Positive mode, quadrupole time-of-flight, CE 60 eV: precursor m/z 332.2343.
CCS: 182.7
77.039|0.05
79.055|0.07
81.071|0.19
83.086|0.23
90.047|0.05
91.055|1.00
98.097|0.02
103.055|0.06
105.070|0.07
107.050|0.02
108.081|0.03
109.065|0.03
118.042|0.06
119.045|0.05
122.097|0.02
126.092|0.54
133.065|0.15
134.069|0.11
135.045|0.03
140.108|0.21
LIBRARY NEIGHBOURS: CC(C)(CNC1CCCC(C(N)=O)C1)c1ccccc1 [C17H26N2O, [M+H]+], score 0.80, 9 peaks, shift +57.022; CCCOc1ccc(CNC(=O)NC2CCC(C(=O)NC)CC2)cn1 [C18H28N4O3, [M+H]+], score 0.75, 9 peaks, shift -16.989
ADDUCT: [M+H]+
FORMULA: C19H29N3O2
GROUPS: amide; urea; benzene ring
SMILES: CNC(=O)C1CCC(NC(=O)NC(c2ccccc2)C(C)C)CC1
NAME: N-methyl-4-{[(2-methyl-1-phenylpropyl)carbamoyl]amino}cyclohexane-1-carboxamide
